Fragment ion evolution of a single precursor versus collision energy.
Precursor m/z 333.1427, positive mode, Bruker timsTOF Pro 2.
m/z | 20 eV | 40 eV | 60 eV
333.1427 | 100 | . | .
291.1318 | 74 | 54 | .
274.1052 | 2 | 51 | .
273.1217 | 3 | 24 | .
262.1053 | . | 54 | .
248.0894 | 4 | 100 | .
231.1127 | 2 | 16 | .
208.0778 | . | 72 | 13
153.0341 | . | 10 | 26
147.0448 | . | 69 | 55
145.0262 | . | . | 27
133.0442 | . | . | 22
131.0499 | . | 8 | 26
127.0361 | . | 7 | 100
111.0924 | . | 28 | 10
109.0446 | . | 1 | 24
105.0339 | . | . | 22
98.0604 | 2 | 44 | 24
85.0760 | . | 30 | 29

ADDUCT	[M+H]+
FORMULA	C15H19F3N2O3
SMILES	O=C1CCN(CC(O)COc2ccccc2C(F)(F)F)CCN1
